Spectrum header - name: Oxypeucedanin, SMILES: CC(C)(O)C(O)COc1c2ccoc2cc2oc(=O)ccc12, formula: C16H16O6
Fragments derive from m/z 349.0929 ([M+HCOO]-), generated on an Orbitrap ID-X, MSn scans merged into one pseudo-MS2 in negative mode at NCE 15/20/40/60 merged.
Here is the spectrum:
strong (>30%): 44.998 117.035 201.019
medium (5-30%): 145.030 163.040 173.024
weak (<5%): 41.003 89.040 147.045 349.092
